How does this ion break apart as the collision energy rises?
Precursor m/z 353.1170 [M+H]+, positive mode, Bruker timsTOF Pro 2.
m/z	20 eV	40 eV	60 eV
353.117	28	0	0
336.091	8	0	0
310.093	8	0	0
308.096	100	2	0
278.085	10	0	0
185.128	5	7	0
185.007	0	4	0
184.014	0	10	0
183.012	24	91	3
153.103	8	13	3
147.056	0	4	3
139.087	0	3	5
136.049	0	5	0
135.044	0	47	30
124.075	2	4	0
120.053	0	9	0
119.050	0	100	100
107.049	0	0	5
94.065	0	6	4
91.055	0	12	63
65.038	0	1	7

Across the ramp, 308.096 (C15H18NO4S+) is the base peak at the low end and 119.050 (C8H7O+) at the high end.
1. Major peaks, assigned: 308.096 C15H18NO4S+; 183.012 C8H7O3S+; 153.103 C8H13N2O+; 135.044 C8H7O2+; 119.050 C8H7O+; 91.055 C7H7+
2. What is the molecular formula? C16H20N2O5S
3. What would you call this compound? (3aR,7aR)-2-(2,3-dihydro-1-benzofuran-5-sulfonyl)-octahydropyrano[3,4-c]pyrrole-7a-carboxamide
4. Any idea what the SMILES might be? O=C(N)C12CCOCC1CN(S(=O)(=O)c1ccc3c(c1)CCO3)C2
